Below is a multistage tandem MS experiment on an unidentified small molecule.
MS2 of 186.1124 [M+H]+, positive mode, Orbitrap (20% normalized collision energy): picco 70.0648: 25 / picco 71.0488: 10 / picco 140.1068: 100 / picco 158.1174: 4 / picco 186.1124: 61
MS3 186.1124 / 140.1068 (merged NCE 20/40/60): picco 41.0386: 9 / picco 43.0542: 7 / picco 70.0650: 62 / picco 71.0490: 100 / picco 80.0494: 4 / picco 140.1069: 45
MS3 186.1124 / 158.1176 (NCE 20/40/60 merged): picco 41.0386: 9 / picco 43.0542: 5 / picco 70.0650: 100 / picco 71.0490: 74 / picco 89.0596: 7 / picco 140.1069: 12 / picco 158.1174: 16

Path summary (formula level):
C9H16NO3+, minus CH2O2 gives C8H14NO+
C9H16NO3+, minus CO gives C8H16NO2+
Question: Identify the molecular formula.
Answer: C9H15NO3
Question: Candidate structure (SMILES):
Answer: O=C(O)C1NCCC1C1CCCO1
